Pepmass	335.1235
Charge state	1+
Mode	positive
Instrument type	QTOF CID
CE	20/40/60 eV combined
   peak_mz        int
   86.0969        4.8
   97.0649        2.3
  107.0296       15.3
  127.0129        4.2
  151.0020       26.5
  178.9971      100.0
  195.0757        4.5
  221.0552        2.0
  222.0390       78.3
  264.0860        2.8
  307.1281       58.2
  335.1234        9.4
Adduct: [M+H]+
Neutral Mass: 334.1151
Precursor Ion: C17H20FN2O2S+
Fragments: 307.1281 C16H20FN2OS+, 222.0390 C11H9FNOS+, 178.9971 C9H4FOS+
Neutral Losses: CO (carbon monoxide) to 307.1281
Formula: C17H19FN2O2S
Rdbe: 9
Groups: amide; lactam; benzene ring; piperazine; thiophene; aryl fluoride
Smiles: CCCC1(C)C(=O)NCCN1C(=O)c1cc2cc(F)ccc2s1
Name: 4-(5-fluoro-1-benzothiophene-2-carbonyl)-3-methyl-3-propylpiperazin-2-one
